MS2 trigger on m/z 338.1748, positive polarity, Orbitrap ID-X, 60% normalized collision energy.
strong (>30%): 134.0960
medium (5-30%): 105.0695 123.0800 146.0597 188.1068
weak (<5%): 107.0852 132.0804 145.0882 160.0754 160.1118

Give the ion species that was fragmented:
[M+H]+
What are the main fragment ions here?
146.0597 C9H8NO+, 134.0960 C9H12N+, 105.0695 C8H9+
What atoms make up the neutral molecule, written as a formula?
C21H23NO3
What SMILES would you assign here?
Cc1ccc(N2CC(C(=O)Oc3cc(C)ccc3C)CC2=O)c(C)c1
